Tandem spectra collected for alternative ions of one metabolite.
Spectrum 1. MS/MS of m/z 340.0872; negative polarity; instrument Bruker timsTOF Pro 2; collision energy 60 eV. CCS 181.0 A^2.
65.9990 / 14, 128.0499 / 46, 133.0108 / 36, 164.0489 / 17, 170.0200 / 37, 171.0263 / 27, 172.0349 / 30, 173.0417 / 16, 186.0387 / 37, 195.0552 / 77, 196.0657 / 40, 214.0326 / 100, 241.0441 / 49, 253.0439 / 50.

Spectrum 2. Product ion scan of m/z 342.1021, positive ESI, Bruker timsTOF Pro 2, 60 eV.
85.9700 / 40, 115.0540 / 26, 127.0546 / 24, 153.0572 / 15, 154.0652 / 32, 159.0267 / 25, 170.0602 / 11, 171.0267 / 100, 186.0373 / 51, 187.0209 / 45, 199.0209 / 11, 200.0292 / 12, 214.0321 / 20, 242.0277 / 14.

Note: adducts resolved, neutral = 341.0945 from 340.0872 as [M-H]-, 341.0948 from 342.1021 as [M+H]+.
Formula	C16H15N5O2S
Fragments	from the [M-H]- precursor, 241.0441 C13H9N2OS-, 214.0326 C12H8NOS-, 186.0387 C11H8NS-, 172.0349 C11H8S-, 170.0200 C11H6S-
Smiles	Cc1sc(NC(=O)c2cnnn2C)c(C(N)=O)c1-c1ccccc1
